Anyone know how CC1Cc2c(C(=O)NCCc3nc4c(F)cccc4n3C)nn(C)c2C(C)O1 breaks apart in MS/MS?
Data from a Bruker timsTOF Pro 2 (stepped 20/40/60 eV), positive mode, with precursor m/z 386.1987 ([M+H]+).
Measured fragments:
149.0684:0.13 177.0836:1.00(C10H10FN2+) 193.0981:0.14(C10H13N2O2+) 368.1902:0.02(C20H23FN5O+) 386.2006:0.61(C20H25FN5O2+)
Ion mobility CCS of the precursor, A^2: 196.1
